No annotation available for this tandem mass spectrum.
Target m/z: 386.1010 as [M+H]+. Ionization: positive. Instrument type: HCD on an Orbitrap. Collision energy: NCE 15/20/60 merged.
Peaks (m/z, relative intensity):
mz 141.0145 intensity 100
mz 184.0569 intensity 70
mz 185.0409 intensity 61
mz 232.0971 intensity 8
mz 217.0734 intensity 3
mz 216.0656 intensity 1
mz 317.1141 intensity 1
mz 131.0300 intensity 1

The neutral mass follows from [M+H]+ as 386.1010 - 1.0073 = 385.0937 Da.
Taking C18H15F4NO4 from the 73 candidates at 5 ppm (0.0 ppm error, RDBE 10).
What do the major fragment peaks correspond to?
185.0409 C9H7F2O2+, loss of C9H9F2NO2
184.0569 C9H8F2NO+, loss of C9H8F2O3
141.0145 C7H3F2O+, loss of C11H13F2NO3
Substructure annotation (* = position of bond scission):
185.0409 *CCOC(=O)c1ccc(F)c(F)c1
184.0569 *CCNC(=O)c1ccc(F)c(F)c1
Annotation: O=C(NCCOCCOC(=O)c1ccc(F)c(F)c1)c1ccc(F)c(F)c1, C18H15F4NO4
